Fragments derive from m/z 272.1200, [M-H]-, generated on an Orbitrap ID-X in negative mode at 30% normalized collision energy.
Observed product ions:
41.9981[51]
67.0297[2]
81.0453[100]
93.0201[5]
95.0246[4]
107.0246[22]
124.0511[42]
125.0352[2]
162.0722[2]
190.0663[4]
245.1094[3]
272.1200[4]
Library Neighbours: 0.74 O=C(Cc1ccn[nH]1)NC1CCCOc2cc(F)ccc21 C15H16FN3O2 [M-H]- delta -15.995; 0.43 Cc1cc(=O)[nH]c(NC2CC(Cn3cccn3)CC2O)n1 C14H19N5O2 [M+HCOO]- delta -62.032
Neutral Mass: 273.1277
Candidate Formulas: C15H16FN3O (-1.7 ppm), C10H16F5N3 (+3.1 ppm), C17H20ClN (-4.2 ppm); 8 CHNOPSFCl formulas within 5 ppm
Formula: C15H16FN3O
Diagnostic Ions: 41.9981 = cyanate
Smiles: c1(F)ccc(C2(C)CC2NC(=O)Cc2ccn[nH]2)cc1
